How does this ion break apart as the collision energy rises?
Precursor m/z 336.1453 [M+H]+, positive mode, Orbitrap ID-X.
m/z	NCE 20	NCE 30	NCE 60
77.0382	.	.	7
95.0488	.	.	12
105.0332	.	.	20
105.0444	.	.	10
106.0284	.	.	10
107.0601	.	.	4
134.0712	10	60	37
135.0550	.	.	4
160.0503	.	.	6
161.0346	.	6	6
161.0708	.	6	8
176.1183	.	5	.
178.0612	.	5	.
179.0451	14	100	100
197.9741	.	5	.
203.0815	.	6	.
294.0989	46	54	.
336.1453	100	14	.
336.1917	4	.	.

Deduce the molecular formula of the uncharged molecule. C18H17N5O2
Can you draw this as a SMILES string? c1(NC(=O)c2cc(-c3ccco3)[nH]n2)ccc2cnn(C(C)C)c2c1
